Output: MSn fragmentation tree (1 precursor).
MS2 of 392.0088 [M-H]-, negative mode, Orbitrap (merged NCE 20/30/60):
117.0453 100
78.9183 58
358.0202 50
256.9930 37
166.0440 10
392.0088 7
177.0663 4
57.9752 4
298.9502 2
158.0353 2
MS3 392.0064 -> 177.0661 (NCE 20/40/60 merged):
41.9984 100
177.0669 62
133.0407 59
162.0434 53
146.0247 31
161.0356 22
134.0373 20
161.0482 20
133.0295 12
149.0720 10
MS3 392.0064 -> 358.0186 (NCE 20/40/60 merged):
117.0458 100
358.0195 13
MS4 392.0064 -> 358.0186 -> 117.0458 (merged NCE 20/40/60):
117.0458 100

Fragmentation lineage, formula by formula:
C16H15BrN3O2S- -(C7H6BrNS)-> C9H9N2O2-
C16H15BrN3O2S- -(H2S)-> C16H13BrN3O2-
Give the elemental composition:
C16H16BrN3O2S
In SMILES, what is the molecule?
COc1ccc(CC(=O)NNC(=S)Nc2ccccc2)cc1Br
